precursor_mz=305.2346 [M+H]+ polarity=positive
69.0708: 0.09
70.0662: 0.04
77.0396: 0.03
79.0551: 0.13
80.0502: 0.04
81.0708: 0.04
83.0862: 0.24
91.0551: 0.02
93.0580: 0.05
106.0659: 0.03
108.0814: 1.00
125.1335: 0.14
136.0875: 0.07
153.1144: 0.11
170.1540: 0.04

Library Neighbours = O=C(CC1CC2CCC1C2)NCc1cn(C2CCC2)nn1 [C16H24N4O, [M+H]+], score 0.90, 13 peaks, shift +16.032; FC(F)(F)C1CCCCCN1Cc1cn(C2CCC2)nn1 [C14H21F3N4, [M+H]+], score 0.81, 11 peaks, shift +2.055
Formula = C17H28N4O
Fragments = 153.1144 C7H13N4+, 136.0875 C7H10N3+, 125.1335 C9H17+, 108.0814 C7H10N+, 93.0580 C6H7N+, 83.0862 C6H11+, 79.0551 C6H7+, 69.0708 C5H9+
Smiles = CC1CC(C(=O)NCc2cn(C3CCC3)nn2)CC(C)(C)C1
Instrument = Bruker timsTOF Pro 2
Collision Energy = 40 eV
Ccs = 185.4
